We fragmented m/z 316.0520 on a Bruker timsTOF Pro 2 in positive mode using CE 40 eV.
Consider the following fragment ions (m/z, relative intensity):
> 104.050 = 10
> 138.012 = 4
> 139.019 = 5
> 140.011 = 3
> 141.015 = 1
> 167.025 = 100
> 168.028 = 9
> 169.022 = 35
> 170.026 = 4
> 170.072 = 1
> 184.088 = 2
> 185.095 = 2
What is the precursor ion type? [M+H]+
Which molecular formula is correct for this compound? C12H14ClN3O3S
Resolved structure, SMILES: c1(NS(=O)(=O)C2(COC)CC2)ccc(Cl)c2cn[nH]c12
